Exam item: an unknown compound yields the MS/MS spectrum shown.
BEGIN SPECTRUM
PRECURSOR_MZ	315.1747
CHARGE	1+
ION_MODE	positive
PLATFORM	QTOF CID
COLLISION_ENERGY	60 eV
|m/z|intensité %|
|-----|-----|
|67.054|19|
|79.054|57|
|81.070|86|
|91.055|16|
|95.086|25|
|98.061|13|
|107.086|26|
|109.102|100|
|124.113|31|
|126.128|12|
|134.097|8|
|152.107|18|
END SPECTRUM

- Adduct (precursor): [M+H]+
- Mass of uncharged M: 314.1664
- Major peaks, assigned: 109.102 C8H13+, 81.070 C6H9+, 79.054 C6H7+
- Formula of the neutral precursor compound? C15H26N2O3S
- Equivalents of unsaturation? 4
- Proposed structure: C1CC1(CNC(=O)N1CCC2(CCCC2)C1)CS(C)(=O)=O
